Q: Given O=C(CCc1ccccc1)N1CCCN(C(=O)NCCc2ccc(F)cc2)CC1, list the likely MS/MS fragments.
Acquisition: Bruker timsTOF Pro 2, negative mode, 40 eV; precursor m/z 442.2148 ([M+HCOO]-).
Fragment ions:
Peak m/z     RA           annotation
148.0760     100          C9H10NO-
160.0764     10           C10H10NO-
231.1502     58           C14H19N2O-
Collision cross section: 206.8
